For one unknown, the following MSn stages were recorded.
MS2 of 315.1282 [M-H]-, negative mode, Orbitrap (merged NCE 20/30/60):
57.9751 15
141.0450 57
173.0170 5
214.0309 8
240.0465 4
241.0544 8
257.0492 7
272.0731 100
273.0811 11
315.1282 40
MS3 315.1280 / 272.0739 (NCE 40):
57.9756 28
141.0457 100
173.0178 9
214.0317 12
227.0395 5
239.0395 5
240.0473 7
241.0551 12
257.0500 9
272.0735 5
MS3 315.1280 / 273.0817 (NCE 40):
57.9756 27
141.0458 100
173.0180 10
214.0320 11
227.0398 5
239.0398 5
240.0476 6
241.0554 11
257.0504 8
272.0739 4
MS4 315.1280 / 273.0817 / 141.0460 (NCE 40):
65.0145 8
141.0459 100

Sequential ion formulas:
C16H19N4OS-, minus C3H7 gives C13H12N4OS-
C16H19N4OS-, minus C3H6 gives C13H13N4OS-
From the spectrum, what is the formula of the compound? C16H20N4OS. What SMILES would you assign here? COCCn1c(SC(C)C)nnc1-c1c[nH]c2ccccc12.
